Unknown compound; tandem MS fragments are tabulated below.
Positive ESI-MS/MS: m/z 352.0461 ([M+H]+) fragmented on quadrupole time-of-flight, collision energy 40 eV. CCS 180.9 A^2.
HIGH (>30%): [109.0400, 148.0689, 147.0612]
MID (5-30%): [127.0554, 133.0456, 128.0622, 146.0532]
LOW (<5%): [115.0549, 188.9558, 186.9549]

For [M+H]+ the neutral molecule weighs 352.0461 - 1.0073 = 351.0388.
Elemental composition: C15H15BrFN3O, +1.6 ppm, RDBE 9.
Taking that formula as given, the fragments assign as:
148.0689 C10H9F+, loss of C5H7BrN3O
147.0612 C10H8F+, loss of C5H8BrN3O
146.0532 C10H7F+, loss of C5H9BrN3O
133.0456 C9H6F+, loss of C6H10BrN3O
109.0400 C5H5N2O+, loss of C10H11BrFN
Final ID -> Cc1cc(C(=O)NC2CC(c3ccc(F)c(Br)c3)C2)[nH]n1 | C15H15BrFN3O
The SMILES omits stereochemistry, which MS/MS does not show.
